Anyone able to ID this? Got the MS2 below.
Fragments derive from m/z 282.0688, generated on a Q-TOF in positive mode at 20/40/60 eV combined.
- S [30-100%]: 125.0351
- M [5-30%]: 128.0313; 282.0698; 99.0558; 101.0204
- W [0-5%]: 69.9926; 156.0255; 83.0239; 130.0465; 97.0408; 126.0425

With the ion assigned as [M+H]+, the free molecule has mass 282.0688 - 1.0073 = 281.0615.
formula_candidates=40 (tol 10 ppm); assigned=C12H9F2N3O3; error=+1.2 ppm; rdbe=9
Peak-by-peak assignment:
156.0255 C7H4F2NO+, loss of C5H6N2O2
128.0313 C6H4F2N+, loss of C6H6N2O3
125.0351 C5H5N2O2+, loss of C7H5F2NO
99.0558 C4H7N2O+, loss of C8H3F2NO2
69.9926 C2NO2+, loss of C10H10F2N2O
The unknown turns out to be N'-(3,4-difluorophenyl)-N-(5-methyl-1,2-oxazol-3-yl)ethanediamide; its formula is C12H9F2N3O3 and its SMILES is Cc1cc(NC(=O)C(=O)Nc2ccc(F)c(F)c2)no1.
